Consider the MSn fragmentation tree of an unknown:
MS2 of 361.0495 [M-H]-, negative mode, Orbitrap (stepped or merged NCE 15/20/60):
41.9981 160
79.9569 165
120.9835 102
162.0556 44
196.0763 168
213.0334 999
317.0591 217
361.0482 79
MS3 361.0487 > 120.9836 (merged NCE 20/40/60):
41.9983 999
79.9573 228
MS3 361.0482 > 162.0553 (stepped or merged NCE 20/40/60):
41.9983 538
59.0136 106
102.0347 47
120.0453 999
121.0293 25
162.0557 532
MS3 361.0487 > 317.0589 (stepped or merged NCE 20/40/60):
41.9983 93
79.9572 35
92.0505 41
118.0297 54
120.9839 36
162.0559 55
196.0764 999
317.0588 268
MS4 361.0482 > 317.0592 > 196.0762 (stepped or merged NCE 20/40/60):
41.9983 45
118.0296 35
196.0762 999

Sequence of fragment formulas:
C16H13N2O6S- -(C14H10NO3)-> C2H3NO3S-
C16H13N2O6S- -(CO2)-> C15H13N2O4S- -(C2H3NO3S)-> C13H10NO-
{"formula": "C16H14N2O6S", "smiles": "CC(=O)NS(=O)(=O)c1ccc(NC(=O)c2ccccc2C(=O)O)cc1", "name": "Phthalylsulfacetamide"}
